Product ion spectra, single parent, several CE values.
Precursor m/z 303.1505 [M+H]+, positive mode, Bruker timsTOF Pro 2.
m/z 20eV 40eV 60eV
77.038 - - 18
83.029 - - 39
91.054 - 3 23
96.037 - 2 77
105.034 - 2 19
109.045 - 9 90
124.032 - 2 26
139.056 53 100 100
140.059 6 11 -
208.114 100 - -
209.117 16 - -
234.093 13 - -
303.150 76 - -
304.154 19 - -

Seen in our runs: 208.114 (C12H15FNO+) tops the low-energy scan, 139.056 (C8H8FO+) tops the high-energy scan.
Question: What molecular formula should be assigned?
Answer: C17H19FN2O2
Question: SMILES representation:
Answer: COc1cccc(CN2CCC(Oc3cccnc3)C2)c1F
Question: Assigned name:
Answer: 3-({1-[(2-fluoro-3-methoxyphenyl)methyl]pyrrolidin-3-yl}oxy)pyridine
